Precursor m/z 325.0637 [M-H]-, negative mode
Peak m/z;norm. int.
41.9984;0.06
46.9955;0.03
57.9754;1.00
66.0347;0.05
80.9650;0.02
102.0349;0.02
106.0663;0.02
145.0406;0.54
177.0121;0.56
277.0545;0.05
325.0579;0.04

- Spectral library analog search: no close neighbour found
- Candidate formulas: C12H15ClN6OS (-2.1 ppm), C14H18ClF3OS (-2.8 ppm), C9H15F5N2O3S (-4.2 ppm), C17H14N2O3S (-4.7 ppm); 44 CHNOPSFCl formulas within 5 ppm
- Formula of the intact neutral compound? C17H14N2O3S
- Label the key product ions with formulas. 177.0121 C8H5N2OS-; 145.0406 C8H5N2O-
- Predicted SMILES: Cc1ccc(O)c(C(=O)CSc2nnc(-c3ccccc3)o2)c1
- Which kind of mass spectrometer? Orbitrap ID-X, MSn scans merged into one pseudo-MS2
- Which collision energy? stepped or merged NCE 20/30/40/60
